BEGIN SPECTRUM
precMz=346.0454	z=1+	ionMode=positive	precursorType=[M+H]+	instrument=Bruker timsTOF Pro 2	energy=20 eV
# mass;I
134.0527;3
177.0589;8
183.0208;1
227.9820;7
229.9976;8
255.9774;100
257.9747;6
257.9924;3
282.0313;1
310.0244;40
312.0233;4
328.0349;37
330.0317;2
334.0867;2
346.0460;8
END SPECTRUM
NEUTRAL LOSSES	H2O (water) to 328.0349, H4O2 (two waters) to 310.0244
FORMULA	C14H17BrFNO3
SMILES	c1c(F)c(Br)cc2c1CN(C(=O)C(O)C(C)(C)O)CC2
NAME	1-(6-bromo-7-fluoro-1,2,3,4-tetrahydroisoquinolin-2-yl)-2,3-dihydroxy-3-methylbutan-1-one
